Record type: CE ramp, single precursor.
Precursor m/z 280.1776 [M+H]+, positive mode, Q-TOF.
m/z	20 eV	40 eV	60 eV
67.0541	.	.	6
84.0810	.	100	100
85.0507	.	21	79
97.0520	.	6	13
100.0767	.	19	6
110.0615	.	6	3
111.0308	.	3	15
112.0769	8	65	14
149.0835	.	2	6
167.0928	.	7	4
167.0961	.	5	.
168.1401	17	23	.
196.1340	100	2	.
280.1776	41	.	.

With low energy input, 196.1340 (C11H18NO2+) is the prominent product ion; with high energy input, 84.0810 (C5H10N+) is.
1. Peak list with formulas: 196.1340 C11H18NO2+, 168.1401 C10H18NO+, 112.0769 C6H10NO+, 111.0308 C3H3N4O+, 100.0767 C5H10NO+, 97.0520 C3H5N4+, 85.0507 C2H5N4+, 84.0810 C5H10N+
2. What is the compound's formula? C13H21N5O2
3. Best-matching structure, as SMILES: CC(C)(C)C(=O)N1CCCC(C(=O)Nc2nnc[nH]2)C1
